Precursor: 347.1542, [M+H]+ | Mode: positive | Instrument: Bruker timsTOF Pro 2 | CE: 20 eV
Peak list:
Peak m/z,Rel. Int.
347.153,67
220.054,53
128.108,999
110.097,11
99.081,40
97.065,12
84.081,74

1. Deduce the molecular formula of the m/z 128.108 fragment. C7H14NO+
2. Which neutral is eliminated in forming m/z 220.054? C7H13NO
3. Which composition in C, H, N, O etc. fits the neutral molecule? C17H22N4O2S
4. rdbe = 9
5. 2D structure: C1(C(C)NCc2nnc(C(=O)Nc3ccc(C)cc3)s2)CCCO1
